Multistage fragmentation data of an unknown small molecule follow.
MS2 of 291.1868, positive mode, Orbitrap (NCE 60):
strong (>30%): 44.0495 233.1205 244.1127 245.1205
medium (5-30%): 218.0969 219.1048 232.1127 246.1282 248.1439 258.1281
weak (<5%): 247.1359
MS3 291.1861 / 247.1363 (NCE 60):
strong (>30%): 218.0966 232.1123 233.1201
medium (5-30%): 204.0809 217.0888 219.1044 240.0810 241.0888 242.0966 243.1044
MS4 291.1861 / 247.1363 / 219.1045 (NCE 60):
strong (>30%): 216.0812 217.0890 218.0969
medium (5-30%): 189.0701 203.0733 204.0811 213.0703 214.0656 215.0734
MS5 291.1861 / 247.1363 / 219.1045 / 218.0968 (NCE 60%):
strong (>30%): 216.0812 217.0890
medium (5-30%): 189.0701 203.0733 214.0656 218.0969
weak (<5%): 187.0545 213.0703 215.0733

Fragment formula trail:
C20H23N2+, minus C2H6N gives C18H17N+, minus C2H4 gives C16H13N+, minus H gives C16H12N+
Adduct	[M+H]+
Formula	C20H22N2
Class	Organoheterocyclic compounds / Benzocycloheptapyridines
Smiles	CN1CCC(=C2c3ccccc3CCc3cccnc32)CC1
Name	Azatadine
